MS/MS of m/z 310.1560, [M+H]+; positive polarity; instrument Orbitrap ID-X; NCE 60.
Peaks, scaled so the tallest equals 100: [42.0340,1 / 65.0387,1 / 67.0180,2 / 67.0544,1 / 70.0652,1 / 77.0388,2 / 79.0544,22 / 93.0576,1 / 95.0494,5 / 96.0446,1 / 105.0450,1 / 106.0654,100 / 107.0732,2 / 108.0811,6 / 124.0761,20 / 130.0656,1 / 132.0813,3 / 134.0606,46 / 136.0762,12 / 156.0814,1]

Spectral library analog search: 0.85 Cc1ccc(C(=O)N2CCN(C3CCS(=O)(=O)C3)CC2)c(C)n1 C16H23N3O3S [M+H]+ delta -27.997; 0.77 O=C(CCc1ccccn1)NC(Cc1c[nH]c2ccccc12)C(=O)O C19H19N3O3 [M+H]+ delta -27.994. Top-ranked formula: C18H19N3O2. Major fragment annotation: 134.0606 C8H8NO+; 106.0654 C7H8N+; 79.0544 C6H7+. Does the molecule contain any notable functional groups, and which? amide; benzene ring; pyridine. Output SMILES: Cc1ccc(C(=O)N2Cc3ccccc3CC2C(N)=O)c(C)n1.
